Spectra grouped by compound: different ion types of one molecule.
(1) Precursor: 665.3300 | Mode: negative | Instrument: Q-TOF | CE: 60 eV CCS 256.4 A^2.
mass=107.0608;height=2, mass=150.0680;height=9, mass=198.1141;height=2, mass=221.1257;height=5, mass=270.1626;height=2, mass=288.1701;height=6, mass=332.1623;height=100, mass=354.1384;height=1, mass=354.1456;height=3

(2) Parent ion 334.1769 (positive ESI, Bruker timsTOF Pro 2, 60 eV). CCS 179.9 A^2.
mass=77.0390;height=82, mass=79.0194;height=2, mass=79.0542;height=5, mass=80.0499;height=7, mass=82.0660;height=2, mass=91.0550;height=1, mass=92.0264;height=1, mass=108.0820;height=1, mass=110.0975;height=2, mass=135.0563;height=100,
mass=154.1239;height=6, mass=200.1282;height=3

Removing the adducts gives 333.1686 from 665.3300 as [2M-H]-, 333.1696 from 334.1769 as [M+H]+.
Formula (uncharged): C17H23N3O4
Peak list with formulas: from the [2M-H]- precursor, 332.1623 C17H22N3O4-; 288.1701 C16H22N3O2-; 150.0680 C7H8N3O-
Assigned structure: O=C(O)C1CCC(C2CCN(C(=O)c3cc(C4CC4)[nH]n3)CC2)O1
